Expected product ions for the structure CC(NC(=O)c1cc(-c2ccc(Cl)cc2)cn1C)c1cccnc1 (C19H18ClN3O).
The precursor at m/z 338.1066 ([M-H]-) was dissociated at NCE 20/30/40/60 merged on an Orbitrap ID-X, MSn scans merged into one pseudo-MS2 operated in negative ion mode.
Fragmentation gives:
40.0190 / 5 <C2H2N->
78.0349 / 7 <C5H4N->
119.0612 / 5 <C7H7N2->
132.0329 / 4
147.0562 / 20 <C8H7N2O->
190.0428 / 64 <C11H9ClN->
234.0328 / 3
338.1068 / 100 <C19H17ClN3O->
